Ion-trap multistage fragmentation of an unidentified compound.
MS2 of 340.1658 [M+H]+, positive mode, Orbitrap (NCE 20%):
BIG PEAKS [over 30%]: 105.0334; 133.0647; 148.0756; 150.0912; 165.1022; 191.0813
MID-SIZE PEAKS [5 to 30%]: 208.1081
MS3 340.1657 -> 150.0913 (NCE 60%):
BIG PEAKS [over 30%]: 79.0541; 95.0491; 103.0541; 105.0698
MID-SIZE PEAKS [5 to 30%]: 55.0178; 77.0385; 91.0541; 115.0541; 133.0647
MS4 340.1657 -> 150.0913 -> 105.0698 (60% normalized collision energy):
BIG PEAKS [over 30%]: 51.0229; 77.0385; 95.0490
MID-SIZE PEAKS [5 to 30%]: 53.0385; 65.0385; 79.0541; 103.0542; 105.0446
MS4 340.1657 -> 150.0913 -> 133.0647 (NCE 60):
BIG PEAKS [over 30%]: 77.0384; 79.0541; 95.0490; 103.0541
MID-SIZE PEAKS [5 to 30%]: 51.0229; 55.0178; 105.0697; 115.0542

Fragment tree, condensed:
C19H22N3O3+ -(C10H10N2O2)-> C9H12NO+ -(CH3NO)-> C8H9+
C19H22N3O3+ -(C10H10N2O2)-> C9H12NO+ -(H3N)-> C9H9O+
{"formula": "C19H21N3O3", "smiles": "O=C(NCCNC(=O)c1ccccc1)NC1c2ccccc2CC1O"}
